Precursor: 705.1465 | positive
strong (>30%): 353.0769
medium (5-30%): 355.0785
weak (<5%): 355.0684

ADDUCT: [2M+H]+
FORMULA: C16H14F2N2O3S
INSTRUMENT: Bruker timsTOF Pro 2
COLLISION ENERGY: 20 eV
CCS: 236.0
